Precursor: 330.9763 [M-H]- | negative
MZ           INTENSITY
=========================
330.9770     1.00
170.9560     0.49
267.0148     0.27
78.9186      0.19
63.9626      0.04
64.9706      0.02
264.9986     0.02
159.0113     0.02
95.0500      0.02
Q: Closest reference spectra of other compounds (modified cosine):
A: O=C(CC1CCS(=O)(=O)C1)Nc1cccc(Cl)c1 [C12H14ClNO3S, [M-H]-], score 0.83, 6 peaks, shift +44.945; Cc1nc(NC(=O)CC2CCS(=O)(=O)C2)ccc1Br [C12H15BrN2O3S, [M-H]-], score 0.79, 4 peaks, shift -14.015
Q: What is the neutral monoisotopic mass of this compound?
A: 331.9830
Q: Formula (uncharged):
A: C11H13BrN2O3S
Q: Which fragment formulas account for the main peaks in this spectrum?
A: 267.0148 C11H12BrN2O-, 170.9560 C5H4BrN2-, 78.9186 Br-
Q: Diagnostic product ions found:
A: 78.9186 = bromide
Q: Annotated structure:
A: O=C(CC1CCS(=O)(=O)C1)Nc1ccc(Br)cn1
Q: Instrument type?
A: Bruker timsTOF Pro 2
Q: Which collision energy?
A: 20/40/60 eV combined
Q: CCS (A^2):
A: 167.4
